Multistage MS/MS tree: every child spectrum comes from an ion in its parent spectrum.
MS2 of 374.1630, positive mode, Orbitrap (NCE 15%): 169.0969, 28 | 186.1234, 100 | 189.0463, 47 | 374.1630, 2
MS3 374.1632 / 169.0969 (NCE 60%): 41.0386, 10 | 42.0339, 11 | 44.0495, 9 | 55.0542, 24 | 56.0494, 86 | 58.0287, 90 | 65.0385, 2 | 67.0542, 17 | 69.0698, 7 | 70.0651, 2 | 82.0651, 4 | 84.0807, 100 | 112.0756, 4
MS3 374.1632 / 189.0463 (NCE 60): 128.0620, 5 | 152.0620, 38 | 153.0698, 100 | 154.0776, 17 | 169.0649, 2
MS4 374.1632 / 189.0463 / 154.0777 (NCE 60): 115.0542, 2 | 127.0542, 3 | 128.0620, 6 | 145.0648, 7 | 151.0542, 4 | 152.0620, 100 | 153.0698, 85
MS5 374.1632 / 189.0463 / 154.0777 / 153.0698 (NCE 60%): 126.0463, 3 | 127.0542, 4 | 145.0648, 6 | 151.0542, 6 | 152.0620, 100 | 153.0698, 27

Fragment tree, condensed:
C20H25ClN3O2+, minus C12H12ClN gives C8H13N2O2+
C20H25ClN3O2+, minus C8H15N3O2 gives C12H10Cl+, minus Cl gives C12H10+, minus H gives C12H9+
Adduct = [M+H]+
Formula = C20H24ClN3O2
Smiles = CNC(=O)C1CCCN(C(=O)NC(C)c2ccc(Cl)c3ccccc23)C1
